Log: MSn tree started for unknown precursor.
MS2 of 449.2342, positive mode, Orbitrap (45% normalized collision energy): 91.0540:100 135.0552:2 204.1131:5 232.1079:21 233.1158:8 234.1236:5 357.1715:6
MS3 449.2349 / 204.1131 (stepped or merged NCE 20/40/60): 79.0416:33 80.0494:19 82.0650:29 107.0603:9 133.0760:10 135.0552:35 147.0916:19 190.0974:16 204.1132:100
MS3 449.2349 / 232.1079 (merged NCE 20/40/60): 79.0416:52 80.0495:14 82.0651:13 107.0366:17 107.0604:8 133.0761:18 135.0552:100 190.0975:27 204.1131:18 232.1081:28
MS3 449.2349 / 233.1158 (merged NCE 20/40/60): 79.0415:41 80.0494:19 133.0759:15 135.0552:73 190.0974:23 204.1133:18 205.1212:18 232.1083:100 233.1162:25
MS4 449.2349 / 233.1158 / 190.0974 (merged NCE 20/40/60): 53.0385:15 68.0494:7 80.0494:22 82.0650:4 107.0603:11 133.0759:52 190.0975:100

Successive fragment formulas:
C26H30FN4O2+, minus C15H16FNO gives C11H14N3O+
C26H30FN4O2+, minus C14H16FN gives C12H14N3O2+
C26H30FN4O2+, minus C14H15FN gives C12H15N3O2+, minus C2H3O gives C10H12N3O+
ADDUCT	[M+H]+
FORMULA	C26H29FN4O2
SMILES	CC(C)c1nc2c(c(=O)n1CC(=O)NCc1ccc(F)cc1)CCN(Cc1ccccc1)C2
